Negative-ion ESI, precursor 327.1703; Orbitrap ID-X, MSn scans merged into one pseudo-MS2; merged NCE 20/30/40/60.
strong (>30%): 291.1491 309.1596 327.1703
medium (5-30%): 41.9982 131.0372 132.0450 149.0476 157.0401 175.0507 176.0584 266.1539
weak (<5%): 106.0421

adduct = [M-H]-
formula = C19H24N2O3
name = labetalol
smiles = CC(CCc1ccccc1)NCC(O)c1ccc(O)c(C(N)=O)c1
